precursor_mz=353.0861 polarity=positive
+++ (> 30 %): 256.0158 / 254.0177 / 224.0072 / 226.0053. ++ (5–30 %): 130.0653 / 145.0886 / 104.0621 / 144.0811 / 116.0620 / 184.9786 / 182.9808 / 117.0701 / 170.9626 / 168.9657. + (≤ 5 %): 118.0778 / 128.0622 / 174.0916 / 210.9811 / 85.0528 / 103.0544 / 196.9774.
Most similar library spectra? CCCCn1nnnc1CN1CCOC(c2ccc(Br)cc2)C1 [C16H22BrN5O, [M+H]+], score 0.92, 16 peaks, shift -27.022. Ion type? [M+H]+. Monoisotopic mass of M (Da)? 352.0786. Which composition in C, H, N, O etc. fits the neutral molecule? C16H21BrN2O2. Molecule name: 3-[2-(3-bromophenyl)morpholin-4-yl]-N-cyclopropylpropanamide. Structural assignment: O=C(CCN1CCOC(c2cccc(Br)c2)C1)NC1CC1. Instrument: Bruker timsTOF Pro 2. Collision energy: 40 eV. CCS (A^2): 181.8.
